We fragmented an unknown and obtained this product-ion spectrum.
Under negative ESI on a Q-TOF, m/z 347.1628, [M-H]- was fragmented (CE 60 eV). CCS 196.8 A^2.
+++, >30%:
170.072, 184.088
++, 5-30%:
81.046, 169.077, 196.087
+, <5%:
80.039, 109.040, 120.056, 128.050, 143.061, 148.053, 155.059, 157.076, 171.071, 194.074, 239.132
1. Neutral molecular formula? C19H20N6O
2. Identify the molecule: 4-[4-(5-methyl-1H-pyrazole-4-carbonyl)piperazin-1-yl]-2-phenylpyrimidine
3. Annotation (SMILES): C1CN(C(=O)c2cn[nH]c2C)CCN1c1ccnc(-c2ccccc2)n1
